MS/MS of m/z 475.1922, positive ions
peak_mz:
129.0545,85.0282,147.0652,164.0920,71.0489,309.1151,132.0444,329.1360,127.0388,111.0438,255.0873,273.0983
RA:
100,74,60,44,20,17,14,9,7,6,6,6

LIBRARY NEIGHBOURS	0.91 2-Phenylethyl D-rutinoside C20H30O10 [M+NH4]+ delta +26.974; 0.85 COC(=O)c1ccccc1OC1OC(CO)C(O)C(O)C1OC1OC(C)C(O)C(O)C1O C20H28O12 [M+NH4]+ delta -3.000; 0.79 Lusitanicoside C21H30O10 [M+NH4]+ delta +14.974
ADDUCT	[M+NH4]+
FORMULA	C20H27NO11
FRAGMENTS	255.0873 C12H15O6+; 147.0652 C6H11O4+; 132.0444 C8H6NO+; 129.0545 C6H9O3+; 127.0388 C6H7O3+; 111.0438 C6H7O2+; 85.0282 C4H5O2+; 71.0489 C4H7O+
CLASS	Organooxygen compounds / Carbohydrates and carbohydrate conjugates
SMILES	C(C#N)(OC1OC(CO)C(O)C(O)C1OC1OC(C)C(O)C(O)C1O)c1ccc(O)cc1
INSTRUMENT	Orbitrap ID-X
COLLISION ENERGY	NCE 20%
